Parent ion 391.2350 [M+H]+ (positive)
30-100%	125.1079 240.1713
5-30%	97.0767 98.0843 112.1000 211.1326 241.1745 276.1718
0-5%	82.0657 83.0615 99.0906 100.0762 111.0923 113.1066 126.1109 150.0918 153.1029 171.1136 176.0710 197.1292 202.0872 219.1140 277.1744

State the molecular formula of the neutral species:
C20H30N4O4
PRECURSOR_FORMULA:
C20H31N4O4+
Major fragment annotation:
240.1713 C12H22N3O2+, 125.1079 C7H13N2+, 112.1000 C6H12N2+
Indicative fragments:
100.0762 = methylene-morpholinium
SMILES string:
O=C(Nc1ccc(OC)cc1)C(C)N1CCN(CC(=O)N2CCOCC2)CC1
Instrument:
Bruker timsTOF Pro 2
Collision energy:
40 eV
Collision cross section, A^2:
202.2
